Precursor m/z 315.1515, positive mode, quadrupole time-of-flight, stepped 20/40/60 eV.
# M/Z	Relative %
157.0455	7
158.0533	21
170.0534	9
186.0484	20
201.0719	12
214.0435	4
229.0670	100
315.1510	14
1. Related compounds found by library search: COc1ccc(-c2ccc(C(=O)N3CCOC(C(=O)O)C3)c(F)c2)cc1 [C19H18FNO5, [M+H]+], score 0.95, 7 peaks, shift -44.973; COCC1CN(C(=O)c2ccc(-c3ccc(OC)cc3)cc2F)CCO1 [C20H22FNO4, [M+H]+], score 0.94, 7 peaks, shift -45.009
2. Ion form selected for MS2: [M+H]+
3. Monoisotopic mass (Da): 314.1431
4. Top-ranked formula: C18H19FN2O2
5. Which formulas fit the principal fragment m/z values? 229.0670 C14H10FO2+, 214.0435 C13H7FO2+, 201.0719 C13H10FO+, 186.0484 C12H7FO+, 170.0534 C12H7F+, 158.0533 C11H7F+, 157.0455 C11H6F+
6. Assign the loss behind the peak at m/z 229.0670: C4H10N2
7. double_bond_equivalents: 10
8. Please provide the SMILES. COc1ccc(-c2ccc(C(=O)N3CCC(N)C3)c(F)c2)cc1
9. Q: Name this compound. (3R)-1-{3-fluoro-4'-methoxy-[1,1'-biphenyl]-4-carbonyl}pyrrolidin-3-amine
